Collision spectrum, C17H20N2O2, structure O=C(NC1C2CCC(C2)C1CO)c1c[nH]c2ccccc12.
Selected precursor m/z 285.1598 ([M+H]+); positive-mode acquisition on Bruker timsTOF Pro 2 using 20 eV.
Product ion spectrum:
strong (>30%): 142.123 144.045
medium (5-30%): 107.086 124.112 285.161
weak (<5%): 125.096
